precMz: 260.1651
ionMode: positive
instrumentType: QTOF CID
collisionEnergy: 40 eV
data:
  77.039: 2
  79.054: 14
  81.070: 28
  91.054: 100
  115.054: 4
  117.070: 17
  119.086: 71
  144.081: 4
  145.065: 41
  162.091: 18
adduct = [M+H]+
neutral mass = 259.1572
formula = C16H21NO2
precursor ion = C16H22NO2+
fragments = 145.065 C10H9O+, 119.086 C9H11+, 91.054 C7H7+
diagnostic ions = 91.054 = benzyl/tropylium, 77.039 = phenyl
smiles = O=C(NC1CCC(O)CC1)c1ccc2c(c1)CCC2
